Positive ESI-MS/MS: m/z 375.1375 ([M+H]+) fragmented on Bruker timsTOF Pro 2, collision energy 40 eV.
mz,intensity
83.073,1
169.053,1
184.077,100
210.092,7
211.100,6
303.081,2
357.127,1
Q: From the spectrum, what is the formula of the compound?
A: C19H22N2O4S
Q: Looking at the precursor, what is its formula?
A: C19H23N2O4S+
Q: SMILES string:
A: CN(C(=O)c1cccc(S(=O)(=O)N2CCCC(O)C2)c1)c1ccccc1
